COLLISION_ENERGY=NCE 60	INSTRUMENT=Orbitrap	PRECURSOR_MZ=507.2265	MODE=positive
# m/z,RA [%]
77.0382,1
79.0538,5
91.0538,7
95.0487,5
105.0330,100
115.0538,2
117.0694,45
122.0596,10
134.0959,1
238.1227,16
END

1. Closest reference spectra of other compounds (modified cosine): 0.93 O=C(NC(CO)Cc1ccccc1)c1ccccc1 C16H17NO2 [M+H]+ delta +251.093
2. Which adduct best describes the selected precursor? [M+H]+
3. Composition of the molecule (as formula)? C32H30N2O4
4. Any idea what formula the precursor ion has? C32H31N2O4+
5. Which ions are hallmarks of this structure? 105.0330 = benzoyl, 91.0538 = benzyl/tropylium
6. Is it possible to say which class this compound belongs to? Carboxylic acids and derivatives
7. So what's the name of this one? Asperphenamate
8. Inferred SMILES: O=C(NC(COC(=O)C(Cc1ccccc1)NC(=O)c1ccccc1)Cc1ccccc1)c1ccccc1
